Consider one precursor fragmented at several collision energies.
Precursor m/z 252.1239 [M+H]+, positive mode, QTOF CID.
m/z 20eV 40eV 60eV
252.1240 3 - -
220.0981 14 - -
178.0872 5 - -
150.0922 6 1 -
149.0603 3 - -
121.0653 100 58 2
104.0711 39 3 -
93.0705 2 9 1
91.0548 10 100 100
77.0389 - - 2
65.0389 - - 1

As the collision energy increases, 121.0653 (C8H9O+) gives way to 91.0548 (C7H7+) as the dominant ion.
- Major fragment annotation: 220.0981 C12H14NO3+, 121.0653 C8H9O+, 104.0711 C4H10NO2+, 91.0548 C7H7+
- State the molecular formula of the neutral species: C13H17NO4
- Tentative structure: COC(=O)CCNC(=O)Cc1ccccc1OC
